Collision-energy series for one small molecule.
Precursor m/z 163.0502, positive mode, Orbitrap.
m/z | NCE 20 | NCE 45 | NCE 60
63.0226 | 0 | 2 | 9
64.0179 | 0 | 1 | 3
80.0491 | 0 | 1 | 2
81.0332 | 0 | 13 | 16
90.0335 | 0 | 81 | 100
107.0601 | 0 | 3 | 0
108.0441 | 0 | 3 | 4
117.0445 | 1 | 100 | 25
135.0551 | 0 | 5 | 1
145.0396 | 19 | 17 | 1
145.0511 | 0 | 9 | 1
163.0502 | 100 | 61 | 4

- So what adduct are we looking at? [M+H]+
- Note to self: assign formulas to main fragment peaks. 145.0396 C8H5N2O+; 117.0445 C7H5N2+
- Molecular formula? C8H6N2O2
- Identify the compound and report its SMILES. O=C(O)c1cccc2cn[nH]c12
- Identify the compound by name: 1H-Indazole-7-carboxylic acid
